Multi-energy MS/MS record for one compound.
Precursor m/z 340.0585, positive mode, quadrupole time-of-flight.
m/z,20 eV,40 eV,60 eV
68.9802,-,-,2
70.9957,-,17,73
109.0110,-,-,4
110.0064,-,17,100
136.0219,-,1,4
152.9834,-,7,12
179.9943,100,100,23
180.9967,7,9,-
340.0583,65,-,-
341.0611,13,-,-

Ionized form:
[M+H]+
Proposed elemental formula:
C17H13N3OS2
Assigned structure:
Cc1ccc2ncn(Cc3csc(-c4ccsc4)n3)c(=O)c2c1
So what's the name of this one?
6-methyl-3-{[2-(thiophen-3-yl)-1,3-thiazol-4-yl]methyl}-3,4-dihydroquinazolin-4-one
